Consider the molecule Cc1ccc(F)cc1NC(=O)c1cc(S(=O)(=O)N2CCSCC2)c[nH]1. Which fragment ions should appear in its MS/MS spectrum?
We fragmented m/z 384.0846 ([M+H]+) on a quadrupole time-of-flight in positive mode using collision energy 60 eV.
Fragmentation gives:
mz,intensity,formula
125.0644,100,
124.0564,47,C7H7FN+
104.0531,20,C4H10NS+
102.0381,16,C4H8NS+
111.0493,15,
120.0210,10,
110.0244,8,
162.0719,7,
140.0527,6,
88.0227,6,C3H6NS+
108.0087,6,
155.9769,6,
108.0331,5,
92.0141,5,
107.0300,5,C7H4F+
187.0669,3,C11H8FN2+
152.0496,3,
77.0413,3,C3H9S+
148.0564,3,
135.0604,3,
